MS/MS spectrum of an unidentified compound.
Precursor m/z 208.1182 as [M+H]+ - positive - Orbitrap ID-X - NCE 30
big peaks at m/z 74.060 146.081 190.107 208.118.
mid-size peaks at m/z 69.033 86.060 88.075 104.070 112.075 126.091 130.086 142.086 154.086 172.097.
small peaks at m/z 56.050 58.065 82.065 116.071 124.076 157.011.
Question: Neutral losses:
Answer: H2O (water) to 190.107, H4O2 (two waters) to 172.097
Question: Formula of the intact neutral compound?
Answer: C8H17NO5
Question: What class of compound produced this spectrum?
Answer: Piperidines
Question: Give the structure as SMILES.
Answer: OCCN1CC(O)C(O)C(O)C1CO
Question: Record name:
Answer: Miglitol
